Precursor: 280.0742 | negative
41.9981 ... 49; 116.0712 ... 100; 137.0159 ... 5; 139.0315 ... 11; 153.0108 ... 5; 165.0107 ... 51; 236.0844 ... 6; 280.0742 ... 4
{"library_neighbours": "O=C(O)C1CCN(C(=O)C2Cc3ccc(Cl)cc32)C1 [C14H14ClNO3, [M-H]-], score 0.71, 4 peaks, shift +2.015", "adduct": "[M-H]-", "candidate_formulas": "C13H16NO4P (-0.8 ppm), C14H16ClNO3 (-1.4 ppm), C8H17ClN5O2P (+2.3 ppm), C9H13F2N3O5 (-3.0 ppm), C13H8FN7 (-3.7 ppm); 17 CHNOPSFCl formulas within 5 ppm", "formula": "C14H16ClNO3", "precursor_ion": "C14H15ClNO3-", "groups": "carboxylic acid; amide; benzene ring; aryl chloride", "smiles": "CC(C)C(NC(=O)C1Cc2ccc(Cl)cc21)C(=O)O", "instrument": "Orbitrap ID-X", "collision_energy": "30% (normalized)"}
